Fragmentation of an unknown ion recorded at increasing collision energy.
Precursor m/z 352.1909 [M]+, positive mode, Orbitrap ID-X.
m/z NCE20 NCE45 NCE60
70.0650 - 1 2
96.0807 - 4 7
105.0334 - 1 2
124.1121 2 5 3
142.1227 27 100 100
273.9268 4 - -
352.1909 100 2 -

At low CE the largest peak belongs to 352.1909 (C22H26NO3+); by high CE, 142.1227 (C8H16NO+) is largest.
Fragments	142.1227 C8H16NO+
Formula	C22H26NO3+
Class	Diphenylmethanes
Smiles	c1(C(O)(C(=O)OC2C[N+]3(C)CCC2CC3)c2ccccc2)ccccc1
